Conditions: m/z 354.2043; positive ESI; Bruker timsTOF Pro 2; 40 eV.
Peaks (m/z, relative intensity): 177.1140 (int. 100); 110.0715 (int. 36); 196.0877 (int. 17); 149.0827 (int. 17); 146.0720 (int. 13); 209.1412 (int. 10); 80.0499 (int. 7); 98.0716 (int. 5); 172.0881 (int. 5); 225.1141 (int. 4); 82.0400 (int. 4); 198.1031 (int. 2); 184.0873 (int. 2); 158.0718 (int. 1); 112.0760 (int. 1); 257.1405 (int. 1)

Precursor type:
[M+H]+
Which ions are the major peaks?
209.1412 C10H17N4O+; 196.0877 C12H10N3+; 177.1140 C9H13N4+; 149.0827 C7H9N4+; 146.0720 C8H8N3+; 110.0715 C5H8N3+; 98.0716 C4H8N3+; 80.0499 C5H6N+
Molecular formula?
C18H23N7O
Which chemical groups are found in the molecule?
methoxy; tertiary amine; pyridine; pyrrolidine; imidazole
Structure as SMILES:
CCn1ncnc1CN1CC(OC)CC1c1nc(-c2cccnc2)c[nH]1
